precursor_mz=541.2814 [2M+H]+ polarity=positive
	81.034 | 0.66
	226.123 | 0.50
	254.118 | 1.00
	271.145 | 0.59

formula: C16H18N2O2
fragments: 271.145 C16H19N2O2+, 254.118 C16H16NO2+, 226.123 C15H16NO+, 81.034 C5H5O+
rdbe: 9
groups: amide; primary amine; benzene ring; furan
smiles: CC1c2ccccc2CCN1C(=O)c1ccc(CN)o1
instrument: Bruker timsTOF Pro 2
collision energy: 20/40/60 eV combined
ccs: 234.8
